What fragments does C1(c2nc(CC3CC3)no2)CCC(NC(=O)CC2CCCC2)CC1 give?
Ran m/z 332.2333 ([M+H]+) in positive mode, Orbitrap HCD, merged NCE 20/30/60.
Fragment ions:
large (>30%)	222.1602 [C12H20N3O+] 55.0540 [C4H7+] 332.2334 [C19H30N3O2+] 81.0695 [C6H9+] 83.0853 [C6H11+] 205.1337 [C12H17N2O+] 97.0758 [C5H9N2+]
medium (5-30%)	128.1069 [C7H14NO+]
